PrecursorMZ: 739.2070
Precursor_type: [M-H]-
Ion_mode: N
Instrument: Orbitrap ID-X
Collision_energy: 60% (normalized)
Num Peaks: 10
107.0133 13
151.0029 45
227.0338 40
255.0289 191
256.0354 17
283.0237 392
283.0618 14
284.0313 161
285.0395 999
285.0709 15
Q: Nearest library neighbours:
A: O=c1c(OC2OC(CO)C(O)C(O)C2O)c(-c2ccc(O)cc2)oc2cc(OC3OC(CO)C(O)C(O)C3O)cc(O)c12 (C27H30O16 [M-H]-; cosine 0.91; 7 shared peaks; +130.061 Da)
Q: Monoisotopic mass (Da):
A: 740.2164
Q: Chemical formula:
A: C33H40O19
Q: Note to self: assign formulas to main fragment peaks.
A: 285.0395 C15H9O6-; 284.0313 C15H8O6-; 283.0237 C15H7O6-; 255.0289 C14H7O5-; 151.0029 C7H3O4-
Q: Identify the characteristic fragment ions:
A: 151.0029 = flavonoid A-ring RDA ion (1,3A-)
Q: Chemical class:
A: Phenylpropanoids and polyketides / Flavonoids
Q: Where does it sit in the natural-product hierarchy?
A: Shikimates and Phenylpropanoids / Flavonoids / Flavonols
Q: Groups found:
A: phenol, alcohol, glycoside, benzene ring
Q: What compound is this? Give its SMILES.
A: CC1OC(Oc2c(-c3ccc(O)cc3)oc3cc(OC4OC(C)C(O)C(O)C4OC4OC(CO)C(O)C(O)C4O)cc(O)c3c2=O)C(O)C(O)C1O
Q: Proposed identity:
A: Grosvenorine
